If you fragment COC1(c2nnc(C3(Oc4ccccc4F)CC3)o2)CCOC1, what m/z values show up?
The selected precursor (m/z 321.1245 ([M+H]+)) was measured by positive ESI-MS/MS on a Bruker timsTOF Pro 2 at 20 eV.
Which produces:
strong (>30%): 101.0602 [C5H9O2+] 321.1254 [C16H18FN2O4+]
medium (5-30%): 163.0557 219.0571 [C11H8FN2O2+] 221.0727 [C11H10FN2O2+] 289.0990 [C15H14FN2O3+]
weak (<5%): 71.0499 [C4H7O+] 261.1024 [C14H14FN2O2+]
CCS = 172.5
